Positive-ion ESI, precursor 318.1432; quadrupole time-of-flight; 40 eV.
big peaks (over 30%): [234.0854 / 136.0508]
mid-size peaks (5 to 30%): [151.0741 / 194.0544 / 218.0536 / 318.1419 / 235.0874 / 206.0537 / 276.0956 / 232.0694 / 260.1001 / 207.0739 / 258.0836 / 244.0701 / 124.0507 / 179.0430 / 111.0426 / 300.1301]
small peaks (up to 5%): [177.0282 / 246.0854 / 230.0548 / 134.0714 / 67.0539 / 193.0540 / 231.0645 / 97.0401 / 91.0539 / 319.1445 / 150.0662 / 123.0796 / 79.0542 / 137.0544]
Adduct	[M+H]+
Formula	C14H18F3N3O2
Smiles	CC1CN(c2ccc(OCC(F)(F)F)nn2)CC(C2CC2)O1
